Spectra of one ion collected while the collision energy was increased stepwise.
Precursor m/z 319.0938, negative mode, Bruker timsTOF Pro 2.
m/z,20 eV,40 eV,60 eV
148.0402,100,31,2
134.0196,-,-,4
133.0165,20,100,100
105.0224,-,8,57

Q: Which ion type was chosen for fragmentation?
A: [M-H]-
Q: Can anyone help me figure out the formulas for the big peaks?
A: 148.0402 C8H6NO2-, 105.0224 C6H3NO-
Q: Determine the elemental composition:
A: C15H16N2O6
Q: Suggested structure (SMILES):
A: COc1cc(C#N)ccc1OCC(=O)N1CCOCC1C(=O)O
Q: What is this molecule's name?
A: 4-[2-(4-cyano-2-methoxyphenoxy)acetyl]morpholine-3-carboxylic acid
